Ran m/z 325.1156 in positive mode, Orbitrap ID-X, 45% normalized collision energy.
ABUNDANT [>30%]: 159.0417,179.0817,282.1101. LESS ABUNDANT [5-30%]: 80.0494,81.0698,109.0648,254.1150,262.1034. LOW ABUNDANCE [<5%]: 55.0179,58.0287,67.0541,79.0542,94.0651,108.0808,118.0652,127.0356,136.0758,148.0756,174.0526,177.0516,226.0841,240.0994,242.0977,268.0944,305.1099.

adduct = [M+H]+
neutral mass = 324.1086
candidate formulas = C10H17FN4O7 (+0.6 ppm), C16H15F3N2O2 (-0.7 ppm), C11H18F6N2S (-3.6 ppm); 32 CHNOPSFCl formulas within 5 ppm
formula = C16H15F3N2O2
neutral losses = CHNO (isocyanic acid) to 282.1101
groups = ketone, urea, benzene ring, trifluoromethyl
smiles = CN1C(=O)NC(c2cccc(C(F)(F)F)c2)C2=C1CCCC2=O
